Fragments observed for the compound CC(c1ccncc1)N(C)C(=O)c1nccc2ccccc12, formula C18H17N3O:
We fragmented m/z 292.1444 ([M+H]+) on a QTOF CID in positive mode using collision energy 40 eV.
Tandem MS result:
0-5% | 80.0496 94.0654 135.0920
5-30% | 128.0499
30-100% | 121.0766 136.1001
CCS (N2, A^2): 172.6
